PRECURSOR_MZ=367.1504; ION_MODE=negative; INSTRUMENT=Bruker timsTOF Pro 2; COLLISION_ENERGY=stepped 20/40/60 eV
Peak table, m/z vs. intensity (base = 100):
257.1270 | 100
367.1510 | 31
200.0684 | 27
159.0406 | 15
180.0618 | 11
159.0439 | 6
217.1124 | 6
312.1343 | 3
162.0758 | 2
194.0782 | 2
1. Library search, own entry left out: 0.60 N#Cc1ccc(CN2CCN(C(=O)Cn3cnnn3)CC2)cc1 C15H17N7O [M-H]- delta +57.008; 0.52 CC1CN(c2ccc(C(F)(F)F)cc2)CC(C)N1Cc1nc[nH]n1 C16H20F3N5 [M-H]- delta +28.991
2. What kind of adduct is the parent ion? [M-H]-
3. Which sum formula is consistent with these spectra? C16H19F3N6O
4. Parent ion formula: C16H18F3N6O-
5. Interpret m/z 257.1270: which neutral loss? C3H2N4O
6. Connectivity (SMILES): Cc1cc(C(F)(F)F)ccc1CN1CCN(C(=O)Cn2cnnn2)CC1
7. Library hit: 1-(4-{[2-methyl-4-(trifluoromethyl)phenyl]methyl}piperazin-1-yl)-2-(1H-1,2,3,4-tetrazol-1-yl)ethan-1-one
